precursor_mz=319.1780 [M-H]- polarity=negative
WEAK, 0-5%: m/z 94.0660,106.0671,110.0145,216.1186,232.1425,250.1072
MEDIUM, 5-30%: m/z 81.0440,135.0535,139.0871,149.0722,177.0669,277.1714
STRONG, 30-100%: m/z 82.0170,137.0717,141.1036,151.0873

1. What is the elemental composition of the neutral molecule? C16H24N4O3
2. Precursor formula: C16H23N4O3-
3. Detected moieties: amide, piperidine, pyrimidine
4. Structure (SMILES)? CC(=O)NC1CCCN(C(=O)Cn2cnc(C(C)C)cc2=O)C1
5. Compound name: N-(1-{2-[6-oxo-4-(propan-2-yl)-1,6-dihydropyrimidin-1-yl]acetyl}piperidin-3-yl)acetamide
6. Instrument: Bruker timsTOF Pro 2
7. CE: 40 eV
8. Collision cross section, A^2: 183.6
